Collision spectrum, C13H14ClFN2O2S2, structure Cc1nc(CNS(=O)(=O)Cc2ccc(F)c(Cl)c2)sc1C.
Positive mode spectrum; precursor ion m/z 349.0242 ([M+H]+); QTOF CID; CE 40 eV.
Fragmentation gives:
86.020 49, 107.030 32, 126.038 383, 143.006 999
Collision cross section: 173.3
